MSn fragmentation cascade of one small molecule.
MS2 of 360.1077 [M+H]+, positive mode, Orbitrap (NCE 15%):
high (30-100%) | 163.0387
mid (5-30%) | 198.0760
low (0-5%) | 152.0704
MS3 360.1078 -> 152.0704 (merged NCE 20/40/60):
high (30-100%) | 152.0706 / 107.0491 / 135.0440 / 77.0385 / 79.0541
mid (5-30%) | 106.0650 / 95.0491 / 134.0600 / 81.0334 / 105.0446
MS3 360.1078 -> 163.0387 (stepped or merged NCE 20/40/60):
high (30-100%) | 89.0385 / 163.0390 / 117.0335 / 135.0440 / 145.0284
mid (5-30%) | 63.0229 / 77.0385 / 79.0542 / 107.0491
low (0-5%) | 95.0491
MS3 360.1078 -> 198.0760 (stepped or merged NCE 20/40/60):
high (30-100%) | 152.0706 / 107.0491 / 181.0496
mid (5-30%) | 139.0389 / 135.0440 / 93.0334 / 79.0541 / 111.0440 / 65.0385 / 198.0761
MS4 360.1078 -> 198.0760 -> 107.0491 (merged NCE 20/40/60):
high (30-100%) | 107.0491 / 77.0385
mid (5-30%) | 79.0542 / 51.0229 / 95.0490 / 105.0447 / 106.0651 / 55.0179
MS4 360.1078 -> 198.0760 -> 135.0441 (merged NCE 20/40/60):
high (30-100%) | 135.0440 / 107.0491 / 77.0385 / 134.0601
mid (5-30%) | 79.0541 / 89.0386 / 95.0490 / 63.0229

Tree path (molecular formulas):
C18H18NO7+ -(C10H8O5)-> C8H10NO2+
C18H18NO7+ -(C9H11NO4)-> C9H7O3+
C18H18NO7+ -(C9H6O3)-> C9H12NO4+ -(C2H5NO3)-> C7H7O+
C18H18NO7+ -(C9H6O3)-> C9H12NO4+ -(CH5NO2)-> C8H7O2+
MolecularFormula:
C18H17NO7
Which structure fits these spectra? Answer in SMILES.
O=C(C=Cc1ccc(O)c(O)c1)NC(Cc1ccc(O)c(O)c1)C(=O)O
Compound:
trans-Clovamide
Taxonomic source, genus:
Trifolium
